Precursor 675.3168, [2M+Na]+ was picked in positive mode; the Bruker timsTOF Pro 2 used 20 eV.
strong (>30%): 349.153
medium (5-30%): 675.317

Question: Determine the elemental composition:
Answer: C19H22N2O3
